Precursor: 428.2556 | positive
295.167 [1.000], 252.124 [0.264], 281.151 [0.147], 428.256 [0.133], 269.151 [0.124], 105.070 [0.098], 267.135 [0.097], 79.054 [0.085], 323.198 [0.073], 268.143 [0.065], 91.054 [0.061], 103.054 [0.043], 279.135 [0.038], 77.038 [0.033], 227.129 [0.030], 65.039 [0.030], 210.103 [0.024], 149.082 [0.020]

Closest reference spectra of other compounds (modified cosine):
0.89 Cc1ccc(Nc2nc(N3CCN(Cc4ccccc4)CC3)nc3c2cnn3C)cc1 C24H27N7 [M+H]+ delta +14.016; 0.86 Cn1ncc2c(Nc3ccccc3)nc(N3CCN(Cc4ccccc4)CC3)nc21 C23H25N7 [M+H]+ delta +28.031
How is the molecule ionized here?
[M+H]+
Give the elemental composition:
C25H29N7
Assigned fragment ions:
295.167 C16H19N6+, 281.151 C15H17N6+, 269.151 C14H17N6+, 252.124 C14H14N5+, 105.070 C8H9+
The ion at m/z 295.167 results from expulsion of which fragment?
C9H11N
Translate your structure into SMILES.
Cc1ccc(Nc2nc(N3CCN(Cc4ccccc4)CC3)nc3c2cnn3C)cc1C
Which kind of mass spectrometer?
Orbitrap ID-X, MSn scans merged into one pseudo-MS2
CE:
stepped or merged NCE 20/30/40/45/60
